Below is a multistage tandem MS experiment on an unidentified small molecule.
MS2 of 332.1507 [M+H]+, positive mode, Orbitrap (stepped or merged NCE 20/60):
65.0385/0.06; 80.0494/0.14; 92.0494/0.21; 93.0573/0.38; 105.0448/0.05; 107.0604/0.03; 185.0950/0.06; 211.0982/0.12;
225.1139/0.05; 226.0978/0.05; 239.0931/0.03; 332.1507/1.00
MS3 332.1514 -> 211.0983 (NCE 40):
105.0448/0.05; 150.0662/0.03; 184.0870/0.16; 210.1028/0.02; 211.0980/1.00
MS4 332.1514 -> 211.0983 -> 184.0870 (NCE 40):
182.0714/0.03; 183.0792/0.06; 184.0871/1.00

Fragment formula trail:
C19H18N5O+ -(C7H7NO)-> C12H11N4+ -(CHN)-> C11H10N3+
- What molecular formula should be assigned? C19H17N5O
- Which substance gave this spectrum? 4-METHYL-2-(PYRIDIN-3-YL)-8-[(PYRIDIN-4-YL)METHYL]-5H,6H,7H,8H-PYRIDO[2,3-D]PYRIMIDIN-7-ONE
- Best-matching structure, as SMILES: Cc1nc(-c2cccnc2)nc2c1CCC(=O)N2Cc1ccncc1
